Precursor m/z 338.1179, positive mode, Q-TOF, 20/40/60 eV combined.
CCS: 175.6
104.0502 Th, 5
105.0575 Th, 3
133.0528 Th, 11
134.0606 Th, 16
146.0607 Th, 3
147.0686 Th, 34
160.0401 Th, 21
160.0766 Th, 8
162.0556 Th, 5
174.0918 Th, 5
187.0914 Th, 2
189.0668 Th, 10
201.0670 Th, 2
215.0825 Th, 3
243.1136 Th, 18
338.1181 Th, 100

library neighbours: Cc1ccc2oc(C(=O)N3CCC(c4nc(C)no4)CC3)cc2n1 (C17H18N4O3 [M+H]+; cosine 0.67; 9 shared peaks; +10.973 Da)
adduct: [M+H]+
formula: C15H19N3O4S
fragments: 243.1136 C14H15N2O2+; 160.0401 C9H6NO2+; 134.0606 C8H8NO+
smiles: CNS(=O)(=O)C1CCCN(C(=O)c2cc3nc(C)ccc3o2)C1
